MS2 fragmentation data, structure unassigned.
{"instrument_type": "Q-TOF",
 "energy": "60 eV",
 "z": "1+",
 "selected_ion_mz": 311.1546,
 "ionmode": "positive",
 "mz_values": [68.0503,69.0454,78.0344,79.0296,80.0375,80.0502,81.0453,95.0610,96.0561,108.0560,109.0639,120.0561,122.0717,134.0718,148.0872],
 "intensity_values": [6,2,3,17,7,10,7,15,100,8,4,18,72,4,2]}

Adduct [M+H]+ -> M = 311.1546 - 1.0073 = 310.1473 Da
Taking C14H22N4O2S from the 29 candidates at 10 ppm (+3.1 ppm error, RDBE 6).
Annotated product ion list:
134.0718 C7H8N3+, loss of C7H15NO2S
122.0717 C6H8N3+, loss of C8H15NO2S
120.0561 C6H6N3+, loss of C8H17NO2S
108.0560 C5H6N3+, loss of C9H17NO2S
96.0561 C4H6N3+, loss of C10H17NO2S
81.0453 C4H5N2+, loss of C10H18N2O2S
80.0375 C4H4N2+, loss of C10H19N2O2S
79.0296 C4H3N2+, loss of C10H20N2O2S
68.0503 C4H6N+, loss of C10H17N3O2S
Top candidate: 2-(4-cyclopentylmethanesulfonylpiperazin-1-yl)pyrimidine, C14H22N4O2S, SMILES O=S(=O)(CC1CCCC1)N1CCN(c2ncccn2)CC1
Positional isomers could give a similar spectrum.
